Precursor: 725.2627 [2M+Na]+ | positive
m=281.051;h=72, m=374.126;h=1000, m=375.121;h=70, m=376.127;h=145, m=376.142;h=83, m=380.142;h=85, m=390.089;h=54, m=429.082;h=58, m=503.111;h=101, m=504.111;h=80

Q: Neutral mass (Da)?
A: 351.1350
Q: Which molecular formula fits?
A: C17H22ClN3O3
Q: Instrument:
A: Bruker timsTOF Pro 2
Q: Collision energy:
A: 20 eV
